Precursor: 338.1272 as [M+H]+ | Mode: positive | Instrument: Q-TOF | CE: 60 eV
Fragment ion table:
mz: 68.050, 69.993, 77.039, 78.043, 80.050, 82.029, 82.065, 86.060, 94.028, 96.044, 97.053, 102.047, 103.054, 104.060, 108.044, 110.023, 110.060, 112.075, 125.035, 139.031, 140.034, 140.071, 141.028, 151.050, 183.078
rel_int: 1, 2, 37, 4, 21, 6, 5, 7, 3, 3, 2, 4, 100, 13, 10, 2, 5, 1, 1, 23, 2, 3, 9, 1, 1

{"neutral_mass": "337.1193", "fragments": "139.031 C8H8Cl+, 103.054 C8H7+, 77.039 C6H5+", "diagnostic_ions": "77.039 = phenyl", "formula": "C16H20ClN3O3", "smiles": "COCCn1cc(CNC(C)c2ccccc2Cl)c(=O)[nH]c1=O"}
